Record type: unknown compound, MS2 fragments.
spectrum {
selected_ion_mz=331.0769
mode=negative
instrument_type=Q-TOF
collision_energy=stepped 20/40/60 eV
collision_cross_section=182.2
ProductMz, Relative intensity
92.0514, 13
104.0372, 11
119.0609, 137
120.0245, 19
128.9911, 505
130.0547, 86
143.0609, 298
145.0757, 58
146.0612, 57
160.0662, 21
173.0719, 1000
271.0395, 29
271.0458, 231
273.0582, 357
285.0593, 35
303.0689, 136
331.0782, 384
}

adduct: [M-H]-
formula: C16H14ClFN4O
smiles: OCc1cn(-c2ccc(NCc3ccc(F)c(Cl)c3)cc2)nn1
